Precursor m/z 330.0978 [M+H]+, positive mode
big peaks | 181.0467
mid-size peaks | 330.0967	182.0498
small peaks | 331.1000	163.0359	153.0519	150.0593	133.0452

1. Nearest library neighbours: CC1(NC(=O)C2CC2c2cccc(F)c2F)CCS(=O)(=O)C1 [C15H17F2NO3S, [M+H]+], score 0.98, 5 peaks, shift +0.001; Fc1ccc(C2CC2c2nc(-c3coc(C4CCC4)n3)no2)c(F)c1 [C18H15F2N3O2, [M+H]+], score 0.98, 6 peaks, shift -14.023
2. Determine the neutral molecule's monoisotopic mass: 329.0897
3. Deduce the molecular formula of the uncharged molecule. C15H17F2NO3S
4. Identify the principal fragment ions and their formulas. 181.0467 C10H7F2O+, 153.0519 C9H7F2+, 150.0593 C5H12NO2S+
5. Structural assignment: c1ccc(C2CC2C(=O)NC2CCCS(=O)(=O)C2)c(F)c1F
6. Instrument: Bruker timsTOF Pro 2
7. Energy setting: 20 eV
8. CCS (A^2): 174.4
